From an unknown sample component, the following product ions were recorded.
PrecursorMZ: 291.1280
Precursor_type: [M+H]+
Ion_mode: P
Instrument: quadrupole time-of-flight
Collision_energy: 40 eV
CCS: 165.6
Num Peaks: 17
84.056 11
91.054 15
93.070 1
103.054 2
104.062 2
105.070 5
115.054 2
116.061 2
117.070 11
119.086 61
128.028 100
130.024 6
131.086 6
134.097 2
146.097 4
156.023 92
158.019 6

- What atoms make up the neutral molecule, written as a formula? C14H18N4OS
- Give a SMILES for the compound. C(=O)(CSc1nncn1C)NCCc1ccccc1C
